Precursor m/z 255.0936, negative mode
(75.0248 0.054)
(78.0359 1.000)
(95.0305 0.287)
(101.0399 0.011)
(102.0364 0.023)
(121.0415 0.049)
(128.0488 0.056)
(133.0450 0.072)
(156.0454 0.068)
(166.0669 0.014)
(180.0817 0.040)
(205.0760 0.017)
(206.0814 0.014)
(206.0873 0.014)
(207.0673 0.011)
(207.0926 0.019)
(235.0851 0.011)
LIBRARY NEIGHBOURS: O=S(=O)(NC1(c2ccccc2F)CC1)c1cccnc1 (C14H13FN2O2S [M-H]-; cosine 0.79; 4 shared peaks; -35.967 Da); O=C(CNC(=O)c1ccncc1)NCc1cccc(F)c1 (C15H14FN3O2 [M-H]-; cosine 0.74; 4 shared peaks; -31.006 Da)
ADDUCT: [M-H]-
NEUTRAL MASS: 256.1012
CANDIDATE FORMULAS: C15H13FN2O (-1.2 ppm), C7H17FN4O3S (+1.3 ppm), C9H21ClN2O2S (-1.4 ppm), C10H13F5N2 (+3.9 ppm), C10H16N4O2S (+5.8 ppm); 19 CHNOPSFCl formulas within 10 ppm
FORMULA: C15H13FN2O
SMILES: O=C(NC1CC1c1ccccc1F)c1ccncc1
INSTRUMENT: Bruker timsTOF Pro 2
COLLISION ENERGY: 40 eV
CCS: 160.5
